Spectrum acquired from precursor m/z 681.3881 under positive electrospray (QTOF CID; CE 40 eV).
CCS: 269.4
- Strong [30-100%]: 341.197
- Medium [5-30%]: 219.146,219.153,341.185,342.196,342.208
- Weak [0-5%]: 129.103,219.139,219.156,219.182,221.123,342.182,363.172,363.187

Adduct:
[2M+H]+
Note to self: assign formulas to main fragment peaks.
341.197 C19H25N4O2+, 129.103 C6H13N2O+
What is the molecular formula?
C19H24N4O2
How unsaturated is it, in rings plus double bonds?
10
SMILES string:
Cc1cc(CC(=O)N2CC3OCCN(Cc4ccccc4)C3C2)n[nH]1
Identify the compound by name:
1-{4-benzyl-octahydropyrrolo[3,4-b][1,4]oxazin-6-yl}-2-(5-methyl-1H-pyrazol-3-yl)ethan-1-one
